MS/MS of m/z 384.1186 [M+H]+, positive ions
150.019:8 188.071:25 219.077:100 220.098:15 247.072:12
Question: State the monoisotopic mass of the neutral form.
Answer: 383.1117
Question: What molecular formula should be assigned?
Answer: C19H17N3O6
Question: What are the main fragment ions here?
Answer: 247.072 C12H11N2O4+, 220.098 C12H14NO3+, 219.077 C11H11N2O3+, 188.071 C11H10NO2+, 150.019 C7H4NO3+
Question: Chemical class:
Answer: Benzenoids > Benzene and substituted derivatives > Benzoic acids and derivatives
Question: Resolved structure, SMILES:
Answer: O=C(O)c1ccccc1NC(=O)C1CCCN1C(=O)c1ccc([N+](=O)[O-])cc1
Question: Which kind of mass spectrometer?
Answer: Orbitrap ID-X
Question: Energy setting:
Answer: NCE 20
